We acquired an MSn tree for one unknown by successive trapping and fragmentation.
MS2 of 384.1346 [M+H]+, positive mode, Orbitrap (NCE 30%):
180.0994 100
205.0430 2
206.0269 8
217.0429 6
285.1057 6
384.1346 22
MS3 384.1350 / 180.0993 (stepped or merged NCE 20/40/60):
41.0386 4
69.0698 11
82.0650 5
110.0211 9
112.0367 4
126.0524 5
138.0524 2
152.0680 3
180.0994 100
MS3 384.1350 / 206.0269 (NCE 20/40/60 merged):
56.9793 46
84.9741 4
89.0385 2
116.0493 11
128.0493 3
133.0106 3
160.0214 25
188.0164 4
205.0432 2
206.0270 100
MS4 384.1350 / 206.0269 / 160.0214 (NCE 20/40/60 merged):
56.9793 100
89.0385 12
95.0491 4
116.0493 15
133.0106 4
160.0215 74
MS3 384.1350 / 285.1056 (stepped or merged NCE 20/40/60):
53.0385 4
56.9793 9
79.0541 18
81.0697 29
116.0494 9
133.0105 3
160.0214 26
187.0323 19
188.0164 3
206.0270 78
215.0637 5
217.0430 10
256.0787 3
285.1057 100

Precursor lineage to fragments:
C18H21F3N3OS+, minus C10H8N2OS gives C8H13F3N+
C18H21F3N3OS+, minus C2H4F3N gives C16H17N2OS+
Q: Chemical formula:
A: C18H20F3N3OS
Q: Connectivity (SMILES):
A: O=C(NCC1CCN(CC(F)(F)F)CC1)c1csc(-c2ccccc2)n1
